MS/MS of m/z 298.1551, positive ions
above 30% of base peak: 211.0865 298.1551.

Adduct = [M+H]+
Neutral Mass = 297.1477
Formula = C17H19N3O2
Precursor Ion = C17H20N3O2+
Fragments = 211.0865 C13H11N2O+
Neutral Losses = C4H9NO (morpholine) to 211.0865
Rdbe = 10
Smiles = Cc1ccc(-c2cccnc2)cc1NC(=O)N1CCOCC1
Instrument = Orbitrap ID-X
Collision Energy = 15% (normalized)
